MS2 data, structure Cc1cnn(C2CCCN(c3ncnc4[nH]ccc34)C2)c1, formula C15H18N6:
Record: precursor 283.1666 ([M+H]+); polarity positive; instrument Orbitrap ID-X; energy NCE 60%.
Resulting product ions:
56.0494 = 7 [C3H6N+]
67.0541 = 2 [C5H7+]
118.0400 = 8 [C6H4N3+]
133.0635 = 2 [C7H7N3+]
136.0506 = 3
146.0713 = 6 [C8H8N3+]
147.0666 = 29 [C7H7N4+]
159.0666 = 8 [C8H7N4+]
173.0823 = 100 [C9H9N4+]
201.1137 = 52 [C11H13N4+]
